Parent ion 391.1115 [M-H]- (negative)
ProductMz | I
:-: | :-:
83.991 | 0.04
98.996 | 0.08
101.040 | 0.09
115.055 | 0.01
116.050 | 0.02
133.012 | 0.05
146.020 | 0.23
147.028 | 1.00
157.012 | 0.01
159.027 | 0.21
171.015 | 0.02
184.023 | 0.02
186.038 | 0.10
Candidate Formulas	C22H20N2O3S (-1.8 ppm), C9H20Cl2F2N10O (+5.4 ppm), C12H27ClFN4O3PS (-6.7 ppm), C17H26ClO6P (+8.2 ppm), C15H20F3N4O3P (-9.5 ppm); 163 CHNOPSFCl formulas within 10 ppm
Formula	C22H20N2O3S
Groups	ester, amide, methoxy, benzene ring, indole, thiophene
Smiles	COC(=O)C(Cc1c[nH]c2ccccc12)NC(=O)c1sc2ccccc2c1C
Instrument	Bruker timsTOF Pro 2
Collision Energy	60 eV
Ccs	192.8
